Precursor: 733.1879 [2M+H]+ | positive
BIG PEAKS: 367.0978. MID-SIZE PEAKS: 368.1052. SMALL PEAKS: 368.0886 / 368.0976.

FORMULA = C17H14N6O2S
INSTRUMENT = Bruker timsTOF Pro 2
COLLISION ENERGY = 20 eV
